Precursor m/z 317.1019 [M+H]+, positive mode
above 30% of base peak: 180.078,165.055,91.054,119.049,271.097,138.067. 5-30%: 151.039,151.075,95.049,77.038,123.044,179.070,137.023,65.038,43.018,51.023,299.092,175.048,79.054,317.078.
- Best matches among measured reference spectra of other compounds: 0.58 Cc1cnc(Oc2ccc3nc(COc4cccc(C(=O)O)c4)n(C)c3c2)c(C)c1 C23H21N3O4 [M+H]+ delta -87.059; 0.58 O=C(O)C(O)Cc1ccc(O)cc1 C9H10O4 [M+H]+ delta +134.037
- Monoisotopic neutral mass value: 316.0947
- Deduce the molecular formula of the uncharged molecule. C17H16O6
- Assign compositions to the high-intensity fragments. 271.097 C16H15O4+, 180.078 C10H12O3+, 165.055 C9H9O3+, 119.049 C8H7O+, 91.054 C7H7+
- Annotation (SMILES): COc1ccc(C(=O)COc2ccc3c(c2)OCO3)cc1OC
- Which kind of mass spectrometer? Orbitrap ID-X, MSn scans merged into one pseudo-MS2
- Energy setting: NCE 20/30/40/60 merged
